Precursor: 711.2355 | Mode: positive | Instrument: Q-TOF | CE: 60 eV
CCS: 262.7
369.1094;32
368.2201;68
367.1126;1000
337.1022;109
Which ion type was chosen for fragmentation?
[2M+Na]+
Neutral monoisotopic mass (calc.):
344.1228
Formula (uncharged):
C15H24N2O3S2
Rings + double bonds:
5
